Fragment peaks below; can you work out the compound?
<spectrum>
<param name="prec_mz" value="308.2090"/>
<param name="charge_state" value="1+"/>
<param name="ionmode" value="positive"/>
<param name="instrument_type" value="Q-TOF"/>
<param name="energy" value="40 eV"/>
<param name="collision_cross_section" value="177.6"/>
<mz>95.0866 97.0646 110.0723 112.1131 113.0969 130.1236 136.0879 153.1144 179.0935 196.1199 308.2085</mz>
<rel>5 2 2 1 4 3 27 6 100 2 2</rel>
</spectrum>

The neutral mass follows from [M+H]+ as 308.2090 - 1.0073 = 307.2017 Da.
There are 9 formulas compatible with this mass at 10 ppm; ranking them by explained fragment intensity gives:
C12H26FN5O3 -0.8 ppm, 100%
C13H30N3O3P -2.5 ppm, 100%
C15H25N5O2 +2.9 ppm, 100%
C14H30ClN3O2 -3.0 ppm, 90%
C10H26ClN9 +5.7 ppm, 90%
Fragment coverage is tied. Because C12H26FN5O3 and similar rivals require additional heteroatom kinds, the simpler C15H25N5O2 is chosen (+2.9 ppm; RDBE 6).
My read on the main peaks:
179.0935 C8H11N4O+, loss of C7H15NO
153.1144 C7H13N4+, loss of C8H13NO2
136.0879 C7H10N3+, loss of C8H16N2O2
130.1236 C7H16NO+, loss of C8H10N4O
113.0969 C7H13O+, loss of C8H13N5O
95.0866 C7H11+, loss of C8H15N5O2
Fragment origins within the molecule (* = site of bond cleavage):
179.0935 *C(=O)NC1CCc2nc(C)nn2C1
153.1144 *NC1CCc2nc(C)nn2C1
136.0879 *C1CCc2nc(C)nn2C1
130.1236 *NCC1CC(C)(C)CO1
Confirmed: Cc1nc2n(n1)CC(NC(=O)NCC1CC(C)(C)CO1)CC2 (C15H25N5O2).
